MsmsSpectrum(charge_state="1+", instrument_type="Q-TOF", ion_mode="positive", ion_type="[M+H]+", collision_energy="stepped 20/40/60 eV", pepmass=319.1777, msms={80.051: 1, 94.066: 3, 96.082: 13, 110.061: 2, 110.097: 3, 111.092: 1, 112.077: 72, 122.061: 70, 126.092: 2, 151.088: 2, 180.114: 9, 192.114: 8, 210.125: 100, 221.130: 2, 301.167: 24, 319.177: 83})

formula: C16H22N4O3
smiles: Cc1noc(CC2(O)CCCN(Cc3ncc(C4CC4)o3)C2)n1
